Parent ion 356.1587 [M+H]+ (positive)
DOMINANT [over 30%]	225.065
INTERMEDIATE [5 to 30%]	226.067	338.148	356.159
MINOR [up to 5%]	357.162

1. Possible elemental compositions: C17H20F3N3O2 (+1.9 ppm), C15H31ClNO2PS (+3.5 ppm), C12H21ClF3N7 (+4.3 ppm), C22H20F3N (-9.5 ppm); 60 CHNOPSFCl formulas within 10 ppm
2. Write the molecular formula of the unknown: C17H20F3N3O2
3. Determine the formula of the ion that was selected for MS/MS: C17H21F3N3O2+
4. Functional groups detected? alcohol; secondary amine; benzene ring; pyrazole; trifluoromethyl
5. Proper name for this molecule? 4-{[({4-[3-(trifluoromethyl)-1H-pyrazol-1-yl]phenyl}methyl)amino]methyl}oxan-4-ol
6. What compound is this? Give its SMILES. OC1(CNCc2ccc(-n3ccc(C(F)(F)F)n3)cc2)CCOCC1
7. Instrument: Bruker timsTOF Pro 2
8. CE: 20 eV
9. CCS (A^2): 192.4
